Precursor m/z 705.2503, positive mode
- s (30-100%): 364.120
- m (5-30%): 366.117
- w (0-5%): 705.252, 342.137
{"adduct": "[2M+Na]+", "formula": "C16H23NO5S", "fragments": "364.120 C16H23NNaO5S+", "instrument": "Bruker timsTOF Pro 2", "collision_energy": "20 eV", "ccs": "267.6"}
